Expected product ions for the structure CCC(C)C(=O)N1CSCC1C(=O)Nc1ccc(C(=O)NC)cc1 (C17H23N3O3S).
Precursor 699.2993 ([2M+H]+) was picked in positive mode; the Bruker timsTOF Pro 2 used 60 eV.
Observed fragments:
85.0656 113 C5H9O+
88.0222 999 C3H6NS+
120.0454 51 C7H6NO+
151.0878 789 C8H11N2O+
163.0870 161 C9H11N2O+
172.0801 327 C8H14NOS+
200.0750 188 C9H14NO2S+
CCS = 259.6
